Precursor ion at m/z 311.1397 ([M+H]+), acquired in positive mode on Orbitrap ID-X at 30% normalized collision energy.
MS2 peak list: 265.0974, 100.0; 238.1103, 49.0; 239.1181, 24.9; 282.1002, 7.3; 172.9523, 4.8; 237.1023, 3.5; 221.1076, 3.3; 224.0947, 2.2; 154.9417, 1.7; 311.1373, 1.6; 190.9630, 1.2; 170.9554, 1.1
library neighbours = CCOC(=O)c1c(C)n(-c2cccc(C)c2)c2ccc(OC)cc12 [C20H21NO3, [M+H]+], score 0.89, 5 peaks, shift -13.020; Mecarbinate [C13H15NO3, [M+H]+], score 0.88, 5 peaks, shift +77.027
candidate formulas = C18H18N2O3 (+2.2 ppm), C15H25ClF2S (-3.0 ppm), C10H22N4O5S (+4.3 ppm), C14H22F3O2P (+4.7 ppm); 20 CHNOPSFCl formulas within 5 ppm
formula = C18H18N2O3
fragments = 282.1002 C16H14N2O3+, 265.0974 C16H13N2O2+, 239.1181 C15H15N2O+, 238.1103 C15H14N2O+, 237.1023 C15H13N2O+
rdbe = 11
smiles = CCOC(=O)c1c(C)[nH]c(C=C2C(=O)Nc3ccccc32)c1C
name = VEGF Receptor 2 Kinase Inhibitor I
